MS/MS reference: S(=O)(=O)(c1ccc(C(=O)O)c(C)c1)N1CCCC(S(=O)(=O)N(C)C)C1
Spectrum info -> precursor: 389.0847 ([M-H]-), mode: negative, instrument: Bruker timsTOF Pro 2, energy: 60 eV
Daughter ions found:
    63.963[3.1] = O2S-
    64.971[3.2] = HO2S-
    90.047[12.2] = C7H6-
    91.055[4.8] = C7H7-
    106.067[8.5]
    107.050[2.6] = C7H7O-
    108.013[16.6] = C2H6NO2S-
    154.009[7.8] = C7H6O2S-
    155.017[100.0] = C7H7O2S-
    170.028[33.0] = C7H8NO2S-
    238.092[23.2] = C12H16NO2S-
CCS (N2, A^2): 181.4
